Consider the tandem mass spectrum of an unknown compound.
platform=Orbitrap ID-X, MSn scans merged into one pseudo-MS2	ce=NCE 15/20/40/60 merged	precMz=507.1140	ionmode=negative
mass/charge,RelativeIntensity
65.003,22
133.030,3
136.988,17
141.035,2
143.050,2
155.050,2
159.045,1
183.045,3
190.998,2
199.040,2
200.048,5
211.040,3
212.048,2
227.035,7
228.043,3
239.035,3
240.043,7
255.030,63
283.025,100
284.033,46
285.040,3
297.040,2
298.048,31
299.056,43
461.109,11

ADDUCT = [M+HCOO]-
FORMULA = C22H22O11
SMILES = COc1c(OC2OC(CO)C(O)C(O)C2O)cc2occ(-c3ccc(O)cc3)c(=O)c2c1O
NAME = Tectoridin
MAIN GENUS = Iris
